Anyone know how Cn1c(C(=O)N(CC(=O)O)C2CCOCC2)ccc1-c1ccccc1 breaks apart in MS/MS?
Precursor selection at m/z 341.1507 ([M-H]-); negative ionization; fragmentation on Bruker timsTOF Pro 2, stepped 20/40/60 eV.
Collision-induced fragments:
minor [below 5%]: 249.1390
moderate [5-30%]: 142.0656, 154.0661, 156.0816, 212.0951, 213.1036
major [above 30% of base peak]: 297.1609, 341.1512
